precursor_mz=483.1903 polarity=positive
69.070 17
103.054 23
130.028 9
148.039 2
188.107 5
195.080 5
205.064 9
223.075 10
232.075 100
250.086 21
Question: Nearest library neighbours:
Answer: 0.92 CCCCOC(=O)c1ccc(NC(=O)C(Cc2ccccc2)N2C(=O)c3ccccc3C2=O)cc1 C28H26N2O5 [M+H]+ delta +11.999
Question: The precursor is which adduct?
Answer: [M+H]+
Question: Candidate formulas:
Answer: C13H33F2N8O3PS2 (+1.6 ppm), C29H26N2O5 (-2.4 ppm), C13H29ClF2N8O7 (+3.0 ppm), C26H27FN2O6 (-4.8 ppm); 164 CHNOPSFCl formulas within 5 ppm
Question: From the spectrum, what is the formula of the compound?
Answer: C29H26N2O5
Question: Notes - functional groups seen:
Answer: ester, lactam, imide, benzene ring
Question: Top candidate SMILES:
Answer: C1(=O)c2ccccc2C(=O)N1C(Cc1ccccc1)C(=O)OC1C(=O)N(c2ccccc2)CC1(C)C
Question: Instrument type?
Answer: Orbitrap ID-X
Question: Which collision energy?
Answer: NCE 60%
